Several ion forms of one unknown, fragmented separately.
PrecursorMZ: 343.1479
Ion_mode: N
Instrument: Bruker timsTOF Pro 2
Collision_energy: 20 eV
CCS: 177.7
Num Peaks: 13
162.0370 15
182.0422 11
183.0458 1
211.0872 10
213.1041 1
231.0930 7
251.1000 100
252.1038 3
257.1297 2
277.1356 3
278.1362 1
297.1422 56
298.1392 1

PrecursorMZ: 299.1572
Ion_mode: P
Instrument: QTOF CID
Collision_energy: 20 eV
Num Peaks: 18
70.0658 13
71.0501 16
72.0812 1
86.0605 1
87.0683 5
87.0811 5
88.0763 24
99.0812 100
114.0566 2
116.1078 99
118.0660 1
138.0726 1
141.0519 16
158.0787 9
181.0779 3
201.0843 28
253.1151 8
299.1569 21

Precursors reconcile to 298.1497 from 343.1479 as [M+HCOO]-; 298.1499 from 299.1572 as [M+H]+.
FORMULA	C15H20F2N2O2
FRAGMENTS	from the [M+HCOO]- precursor, 297.1422 C15H19F2N2O2-, 277.1356 C15H18FN2O2-, 251.1000 C13H13F2N2O-, 211.0872 C13H11N2O-, 182.0422 C9H6F2NO-
NAME	rac-1-(2,2-difluoro-1-phenylethyl)-3-[(1R,2S)-2-ethoxy-2-methylcyclopropyl]urea
SMILES	CCOC1(C)CC1NC(=O)NC(c1ccccc1)C(F)F
